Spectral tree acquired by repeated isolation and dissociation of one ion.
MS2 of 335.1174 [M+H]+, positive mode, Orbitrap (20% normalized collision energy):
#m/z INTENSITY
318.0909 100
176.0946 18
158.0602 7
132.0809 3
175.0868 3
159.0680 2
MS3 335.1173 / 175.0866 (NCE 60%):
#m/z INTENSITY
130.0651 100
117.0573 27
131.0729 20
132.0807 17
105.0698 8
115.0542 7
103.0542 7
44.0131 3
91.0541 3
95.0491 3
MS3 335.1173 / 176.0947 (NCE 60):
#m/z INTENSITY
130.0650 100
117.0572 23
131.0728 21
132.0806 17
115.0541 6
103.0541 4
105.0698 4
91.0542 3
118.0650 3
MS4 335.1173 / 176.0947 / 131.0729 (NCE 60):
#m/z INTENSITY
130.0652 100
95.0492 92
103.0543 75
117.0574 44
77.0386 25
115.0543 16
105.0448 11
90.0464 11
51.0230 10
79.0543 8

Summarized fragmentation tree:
C15H19N4O3S+, minus C5H8N2O2S gives C10H11N2O+
C15H19N4O3S+, minus C5H7N2O2S gives C10H12N2O+, minus CH3NO gives C9H9N+
Question: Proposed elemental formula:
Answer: C15H18N4O3S
Question: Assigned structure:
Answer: c1(S(=O)(=O)N2CCCc3c(C(N)=O)cccc32)cnn(CC)c1
